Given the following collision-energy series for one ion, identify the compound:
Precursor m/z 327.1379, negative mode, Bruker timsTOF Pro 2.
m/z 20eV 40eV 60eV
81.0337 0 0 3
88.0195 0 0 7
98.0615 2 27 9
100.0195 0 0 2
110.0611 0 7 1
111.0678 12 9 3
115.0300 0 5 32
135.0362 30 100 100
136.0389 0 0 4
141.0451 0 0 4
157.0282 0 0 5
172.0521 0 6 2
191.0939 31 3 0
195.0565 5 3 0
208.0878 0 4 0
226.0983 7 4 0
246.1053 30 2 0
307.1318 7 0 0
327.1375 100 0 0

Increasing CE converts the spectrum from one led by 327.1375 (C16H16FN6O-) to one led by 135.0362 (C7H4FN2-).
Question: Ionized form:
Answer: [M-H]-
Question: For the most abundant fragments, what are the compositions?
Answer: 246.1053 C13H13FN3O-; 191.0939 C9H11N4O-; 135.0362 C7H4FN2-; 115.0300 C7H3N2-; 111.0678 C4H7N4-; 98.0615 C5H8NO-
Question: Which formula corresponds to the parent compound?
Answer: C16H17FN6O
Question: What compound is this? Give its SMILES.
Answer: CN(Cc1nnc[nH]1)C(=O)C1CCN(c2ccc(C#N)cc2F)C1
Question: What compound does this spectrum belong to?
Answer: 1-(4-cyano-2-fluorophenyl)-N-methyl-N-[(4H-1,2,4-triazol-3-yl)methyl]pyrrolidine-3-carboxamide
